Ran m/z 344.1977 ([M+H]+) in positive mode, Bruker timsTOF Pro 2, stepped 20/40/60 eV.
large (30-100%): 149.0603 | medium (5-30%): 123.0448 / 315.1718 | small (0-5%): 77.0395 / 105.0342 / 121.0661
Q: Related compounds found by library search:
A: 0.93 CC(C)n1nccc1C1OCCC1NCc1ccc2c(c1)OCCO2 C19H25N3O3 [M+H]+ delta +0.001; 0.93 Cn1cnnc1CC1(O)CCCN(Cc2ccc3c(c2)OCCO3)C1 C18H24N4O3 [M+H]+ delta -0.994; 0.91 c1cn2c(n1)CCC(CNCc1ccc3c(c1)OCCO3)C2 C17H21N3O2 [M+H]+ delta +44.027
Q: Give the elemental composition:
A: C19H25N3O3
Q: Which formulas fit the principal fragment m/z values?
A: 315.1718 C18H23N2O3+, 149.0603 C9H9O2+, 123.0448 C7H7O2+
Q: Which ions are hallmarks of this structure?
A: 77.0395 = phenyl
Q: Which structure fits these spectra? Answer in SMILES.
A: CCn1nccc1C1OCCC1CNCc1ccc2c(c1)OCCO2
